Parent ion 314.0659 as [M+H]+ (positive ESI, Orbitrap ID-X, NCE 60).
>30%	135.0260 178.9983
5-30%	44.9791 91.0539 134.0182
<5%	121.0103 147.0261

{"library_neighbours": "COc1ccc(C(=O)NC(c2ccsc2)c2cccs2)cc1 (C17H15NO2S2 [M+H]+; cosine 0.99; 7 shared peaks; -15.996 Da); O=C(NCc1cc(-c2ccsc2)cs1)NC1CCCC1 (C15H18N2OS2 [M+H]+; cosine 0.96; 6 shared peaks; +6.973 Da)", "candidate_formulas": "C17H15NOS2 (-2.8 ppm), C10H12N5O5P (+3.3 ppm), C9H8F5N5O2 (-3.8 ppm); 34 CHNOPSFCl formulas within 5 ppm", "formula": "C17H15NOS2", "precursor_ion": "C17H16NOS2+", "groups": "amide; benzene ring; thiophene", "smiles": "Cc1ccccc1C(=O)NC(c1ccsc1)c1cccs1"}
